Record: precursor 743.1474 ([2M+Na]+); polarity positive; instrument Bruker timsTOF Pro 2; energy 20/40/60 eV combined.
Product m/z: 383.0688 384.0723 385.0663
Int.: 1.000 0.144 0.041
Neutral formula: C17H14ClFN4O2. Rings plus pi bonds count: 12.
